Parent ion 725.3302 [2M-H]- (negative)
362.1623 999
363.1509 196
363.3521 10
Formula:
C20H21N5O2
Fragment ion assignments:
362.1623 C20H20N5O2-
Which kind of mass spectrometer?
Bruker timsTOF Pro 2
Collision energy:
20 eV
Collision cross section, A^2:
257.2
